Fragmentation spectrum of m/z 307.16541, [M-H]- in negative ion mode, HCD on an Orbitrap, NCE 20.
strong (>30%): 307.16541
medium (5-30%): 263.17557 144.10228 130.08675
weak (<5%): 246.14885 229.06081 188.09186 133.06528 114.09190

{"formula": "C16H24N2O4", "np_class": "Amino acids and Peptides / Small peptides", "groups": "carboxylic acid; amide; alcohol; primary amine; benzene ring", "smiles": "CC(C)CC(NC(=O)C(O)C(N)Cc1ccccc1)C(=O)O", "name": "Bestatin"}
